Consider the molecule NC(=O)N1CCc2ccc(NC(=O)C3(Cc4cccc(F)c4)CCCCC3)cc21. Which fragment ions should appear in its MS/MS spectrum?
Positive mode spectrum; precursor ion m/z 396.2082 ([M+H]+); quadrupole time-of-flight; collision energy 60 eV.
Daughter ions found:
high, >30%:
109.045
mid, 5-30%:
123.061; 135.061; 143.061; 103.055; 95.086
low, <5%:
83.030; 149.077; 81.071; 116.050; 115.055; 161.071
